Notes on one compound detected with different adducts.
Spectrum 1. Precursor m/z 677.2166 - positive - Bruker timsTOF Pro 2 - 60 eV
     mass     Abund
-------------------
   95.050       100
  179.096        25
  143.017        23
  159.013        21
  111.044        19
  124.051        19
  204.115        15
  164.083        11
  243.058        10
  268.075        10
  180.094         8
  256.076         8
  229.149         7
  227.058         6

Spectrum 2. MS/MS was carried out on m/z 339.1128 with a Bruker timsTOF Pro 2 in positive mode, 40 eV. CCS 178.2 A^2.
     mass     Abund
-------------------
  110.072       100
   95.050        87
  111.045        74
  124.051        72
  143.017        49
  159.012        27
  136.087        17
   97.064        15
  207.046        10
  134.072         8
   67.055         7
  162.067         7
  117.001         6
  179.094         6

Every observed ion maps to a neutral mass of 338.1047 from 677.2166 as [2M+H]+; 338.1055 from 339.1128 as [M+H]+.
Question: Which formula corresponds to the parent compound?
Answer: C14H18N4O4S
Question: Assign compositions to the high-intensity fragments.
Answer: from the [2M+H]+ precursor, 164.083 C8H10N3O+, 143.017 C6H7O2S+, 124.051 C5H6N3O+, 95.050 C6H7O+
Question: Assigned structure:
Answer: S(=O)(=O)(NC1CCN(c2ccn(C)n2)C1=O)c1cc(C)oc1C
Question: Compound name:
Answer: 2,5-dimethyl-N-[1-(1-methyl-1H-pyrazol-3-yl)-2-oxopyrrolidin-3-yl]furan-3-sulfonamide
